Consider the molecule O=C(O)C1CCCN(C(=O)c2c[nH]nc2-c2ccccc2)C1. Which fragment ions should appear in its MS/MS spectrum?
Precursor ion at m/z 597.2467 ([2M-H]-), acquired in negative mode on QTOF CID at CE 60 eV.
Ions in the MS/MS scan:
[254.130,1.00] (C15H16N3O-),
[128.071,0.82] (C6H10NO2-),
[143.061,0.62] (C9H7N2-),
[298.120,0.46] (C16H16N3O3-),
[115.055,0.03]
CCS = 234.1
